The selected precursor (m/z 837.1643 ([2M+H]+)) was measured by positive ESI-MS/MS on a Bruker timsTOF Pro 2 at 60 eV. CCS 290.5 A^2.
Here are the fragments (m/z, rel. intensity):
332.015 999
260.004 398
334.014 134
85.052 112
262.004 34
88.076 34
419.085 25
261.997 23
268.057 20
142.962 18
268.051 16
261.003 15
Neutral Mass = 418.0769
Precursor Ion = C36H37N8O8S4+
Fragments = 88.076 C4H10NO+
Formula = C18H18N4O4S2
Rdbe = 12
Groups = amide, sulfonamide, benzene ring, morpholine, thiophene, pyrazole
Smiles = C1COCCN1S(=O)(=O)c1ccsc1C(=O)Nc1cccc(-c2ccn[nH]2)c1
